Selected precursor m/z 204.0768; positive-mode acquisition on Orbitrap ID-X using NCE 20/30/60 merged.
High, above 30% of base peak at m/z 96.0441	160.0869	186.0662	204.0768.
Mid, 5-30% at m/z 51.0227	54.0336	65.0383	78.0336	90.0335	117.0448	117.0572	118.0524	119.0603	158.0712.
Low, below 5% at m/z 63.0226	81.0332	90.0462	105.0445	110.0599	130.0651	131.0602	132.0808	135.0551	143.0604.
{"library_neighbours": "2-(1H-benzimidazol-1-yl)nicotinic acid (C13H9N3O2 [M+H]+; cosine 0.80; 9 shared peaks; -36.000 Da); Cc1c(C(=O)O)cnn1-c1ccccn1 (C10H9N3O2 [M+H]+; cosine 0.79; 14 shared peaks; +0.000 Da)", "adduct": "[M+H]+", "candidate_formulas": "C10H9N3O2 (+0.2 ppm), C7H13ClF3N (+3.3 ppm), C5H12F3N3S (-4.3 ppm), C5H10ClN7 (+4.4 ppm)", "formula": "C10H9N3O2", "fragments": "186.0662 C10H8N3O+, 160.0869 C9H10N3+, 158.0712 C9H8N3+, 78.0336 C5H4N+", "smiles": "Cc1cc(C(=O)O)nn1-c1ccccn1"}
